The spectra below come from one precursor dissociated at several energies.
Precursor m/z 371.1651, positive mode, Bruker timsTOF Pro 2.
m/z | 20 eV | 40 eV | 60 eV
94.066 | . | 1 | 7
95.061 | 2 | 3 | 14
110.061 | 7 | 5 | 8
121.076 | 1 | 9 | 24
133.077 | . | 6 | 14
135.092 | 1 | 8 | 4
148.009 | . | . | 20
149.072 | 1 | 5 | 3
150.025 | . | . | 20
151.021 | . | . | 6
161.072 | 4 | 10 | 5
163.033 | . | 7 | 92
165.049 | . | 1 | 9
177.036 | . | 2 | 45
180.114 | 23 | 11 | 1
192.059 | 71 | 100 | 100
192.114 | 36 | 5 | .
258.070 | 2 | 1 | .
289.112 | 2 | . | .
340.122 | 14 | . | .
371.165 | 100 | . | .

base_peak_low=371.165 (C18H23N6OS+); base_peak_high=192.059 (C9H10N3S+)
{"adduct": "[M+H]+", "fragments": "340.122 C17H18N5OS+; 192.114 C10H14N3O+; 192.059 C9H10N3S+; 180.114 C9H14N3O+; 163.033 C8H7N2S+; 161.072 C9H9N2O+; 150.025 C7H6N2S+; 148.009 C7H4N2S+", "formula": "C18H22N6OS", "smiles": "CCc1cc2c(NCC3CC(=O)N(C)C3c3cnn(C)c3)ncnc2s1"}
